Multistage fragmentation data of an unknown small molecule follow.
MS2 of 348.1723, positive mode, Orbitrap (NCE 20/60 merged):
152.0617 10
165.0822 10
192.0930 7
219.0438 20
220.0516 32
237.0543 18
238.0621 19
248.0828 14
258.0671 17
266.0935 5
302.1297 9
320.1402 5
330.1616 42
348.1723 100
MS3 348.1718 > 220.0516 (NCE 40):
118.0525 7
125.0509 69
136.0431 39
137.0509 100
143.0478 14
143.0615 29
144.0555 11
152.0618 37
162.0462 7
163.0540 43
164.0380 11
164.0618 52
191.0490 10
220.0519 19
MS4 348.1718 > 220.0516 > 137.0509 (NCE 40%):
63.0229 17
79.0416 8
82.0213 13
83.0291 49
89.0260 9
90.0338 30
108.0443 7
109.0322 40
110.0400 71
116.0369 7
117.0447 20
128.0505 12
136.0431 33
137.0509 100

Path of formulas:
C18H23FN3O3+ -(C8H16O)-> C10H7FN3O2+
ADDUCT: [M+H]+
FORMULA: C18H22FN3O3
CLASS: Quinoline carboxylic acids
SMILES: CCn1cc(C(=O)O)c(=O)c2c(N)c(F)c(NC3CCCCC3)cc21
